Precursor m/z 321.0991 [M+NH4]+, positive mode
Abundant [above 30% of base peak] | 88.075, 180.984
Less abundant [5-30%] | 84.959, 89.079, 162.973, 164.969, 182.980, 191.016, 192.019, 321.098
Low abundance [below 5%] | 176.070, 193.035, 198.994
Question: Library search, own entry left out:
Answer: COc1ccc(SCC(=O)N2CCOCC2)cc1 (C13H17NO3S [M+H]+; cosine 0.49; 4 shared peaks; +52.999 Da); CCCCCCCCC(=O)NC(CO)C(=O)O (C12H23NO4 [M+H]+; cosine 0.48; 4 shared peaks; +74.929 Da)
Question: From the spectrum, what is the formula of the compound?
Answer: C16H14ClNO3
Question: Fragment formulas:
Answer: 176.070 C10H10NO2+
Question: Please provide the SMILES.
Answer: n1(CCOc2ccccc2Cl)c(=O)oc2ccc(C)cc21
Question: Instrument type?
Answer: Orbitrap ID-X
Question: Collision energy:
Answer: NCE 30
